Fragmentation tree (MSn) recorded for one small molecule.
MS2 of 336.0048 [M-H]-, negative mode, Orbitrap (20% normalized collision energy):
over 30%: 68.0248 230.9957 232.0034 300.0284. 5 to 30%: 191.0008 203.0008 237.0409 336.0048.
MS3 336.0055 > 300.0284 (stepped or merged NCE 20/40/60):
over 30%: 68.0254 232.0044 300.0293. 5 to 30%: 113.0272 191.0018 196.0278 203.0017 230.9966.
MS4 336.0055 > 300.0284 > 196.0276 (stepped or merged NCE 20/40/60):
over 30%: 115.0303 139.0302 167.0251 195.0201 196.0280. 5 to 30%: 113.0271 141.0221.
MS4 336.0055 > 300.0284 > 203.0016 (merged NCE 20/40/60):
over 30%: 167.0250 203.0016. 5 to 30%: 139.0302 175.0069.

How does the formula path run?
C13H8Cl2N5O2- -(ClH)-> C13H7ClN5O2- -(C3H3N3O)-> C10H4ClN2O-
{"formula": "C13H9Cl2N5O2", "smiles": "Cc1onc(-c2c(Cl)cccc2Cl)c1C(=O)Nn1cnnc1"}
